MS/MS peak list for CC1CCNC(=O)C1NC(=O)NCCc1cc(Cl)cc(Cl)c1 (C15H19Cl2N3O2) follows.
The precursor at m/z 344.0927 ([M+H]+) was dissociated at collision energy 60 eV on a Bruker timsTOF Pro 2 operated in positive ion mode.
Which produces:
mz,intensity,formula
84.081,100,C5H10N+
111.091,8,C6H11N2+
129.104,6,
112.075,3,C6H10NO+
137.013,3,
CCS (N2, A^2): 246.8
